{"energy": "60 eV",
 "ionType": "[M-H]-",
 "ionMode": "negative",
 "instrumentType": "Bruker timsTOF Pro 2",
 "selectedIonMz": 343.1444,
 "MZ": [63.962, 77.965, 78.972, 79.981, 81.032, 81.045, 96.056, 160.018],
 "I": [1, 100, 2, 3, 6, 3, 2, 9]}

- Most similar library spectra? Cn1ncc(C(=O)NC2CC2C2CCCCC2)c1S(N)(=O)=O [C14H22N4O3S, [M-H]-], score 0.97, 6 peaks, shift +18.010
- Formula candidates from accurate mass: C14H24N4O4S (-0.4 ppm), C14H21F5N2O2 (-1.9 ppm), C20H19F3N2 (+4.8 ppm), C12H23F3N4O2S (+6.7 ppm); 62 CHNOPSFCl formulas within 10 ppm
- Determine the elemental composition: C14H24N4O4S
- Give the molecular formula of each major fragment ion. 160.018 C4H6N3O2S-, 79.981 H2NO2S-, 77.965 NO2S-
- Groups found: amide, methoxy, sulfonamide, pyrazole
- Structure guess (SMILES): COCC1(CNC(=O)c2cnn(C)c2S(N)(=O)=O)CCCCC1
- Compound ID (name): N-{[1-(methoxymethyl)cyclohexyl]methyl}-1-methyl-5-sulfamoyl-1H-pyrazole-4-carboxamide
